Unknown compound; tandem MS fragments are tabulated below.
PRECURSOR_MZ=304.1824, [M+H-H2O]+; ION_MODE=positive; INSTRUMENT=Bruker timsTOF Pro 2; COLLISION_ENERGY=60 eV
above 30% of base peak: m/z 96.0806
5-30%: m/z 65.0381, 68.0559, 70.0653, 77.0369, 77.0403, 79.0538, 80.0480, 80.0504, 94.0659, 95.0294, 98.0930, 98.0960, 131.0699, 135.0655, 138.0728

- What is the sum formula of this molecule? C17H24FN3O2
- Which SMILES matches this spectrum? O=C(CN1CCCC(O)C1)N1CCN(c2ccccc2F)CC1
